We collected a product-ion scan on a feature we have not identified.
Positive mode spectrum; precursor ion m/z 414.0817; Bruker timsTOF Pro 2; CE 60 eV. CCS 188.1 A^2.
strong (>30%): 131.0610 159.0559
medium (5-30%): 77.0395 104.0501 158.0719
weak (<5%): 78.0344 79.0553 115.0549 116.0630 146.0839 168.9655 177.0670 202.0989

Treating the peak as [M+H]+ leaves a neutral of 414.0817 - 1.0073 = 413.0744 Da.
Elemental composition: C20H20BrN3O2, +1.3 ppm, RDBE 12.
The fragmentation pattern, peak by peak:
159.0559 C9H7N2O+, loss of C11H14BrNO
158.0719 C9H8N3+, loss of C11H13BrO2
131.0610 C8H7N2+, loss of C12H14BrNO2
116.0630 C9H8+, loss of C11H13BrN3O2
79.0553 C6H7+, loss of C14H14BrN3O2
77.0395 C6H5+, loss of C14H16BrN3O2; phenyl
Fragment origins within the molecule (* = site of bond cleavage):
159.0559 *C(=O)c1cn2ccc(C)cc2n1
131.0610 *c1cn2ccc(C)cc2n1
79.0553 *c1ccc(*)cc1
77.0395 *c1ccc(*)cc1
Result: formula C20H20BrN3O2, SMILES Cc1ccn2cc(C(=O)N3CCOC(c4ccc(Br)cc4)C3C)nc2c1
